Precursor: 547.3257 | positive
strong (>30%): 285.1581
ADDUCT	[2M+Na]+
FORMULA	C15H22N2O2
FRAGMENTS	285.1581 C15H22N2NaO2+
INSTRUMENT	Bruker timsTOF Pro 2
COLLISION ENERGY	20 eV
CCS	242.7
